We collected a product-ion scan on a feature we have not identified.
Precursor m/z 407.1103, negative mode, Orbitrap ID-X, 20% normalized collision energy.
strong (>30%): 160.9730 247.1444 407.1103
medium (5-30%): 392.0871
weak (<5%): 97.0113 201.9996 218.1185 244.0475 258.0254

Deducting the [M-H]- adduct from the precursor gives 407.1103 + 1.0073 = 408.1176 Da.
Of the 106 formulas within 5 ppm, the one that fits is C19H24N2O4S2 (-0.4 ppm, RDBE 9).
Reading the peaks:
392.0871 C18H20N2O4S2-, loss of a methyl radical (CH3)
258.0254 C10H12NO3S2-, loss of C9H11NO
247.1444 C14H19N2O2-, loss of C5H4O2S2
218.1185 C13H16NO2-, loss of C6H7NO2S2
201.9996 C7H8NO2S2-, loss of C12H15NO2
160.9730 C5H5O2S2-, loss of C14H18N2O2
97.0113 C5H5S-, loss of C14H18N2O4S
Observed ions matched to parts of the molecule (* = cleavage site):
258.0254 *C(=O)C1CCCN(S(=O)(=O)c2ccc(*)s2)C1
247.1444 *N1CCCC(C(=O)Nc2ccc(OC)c(C)c2)C1
160.9730 *S(=O)(=O)c1ccc(C)s1
97.0113 *c1ccc(C)s1
Note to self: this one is O=C(Nc1ccc(OC)c(C)c1)C1CCCN(S(=O)(=O)c2ccc(C)s2)C1, C19H24N2O4S2.
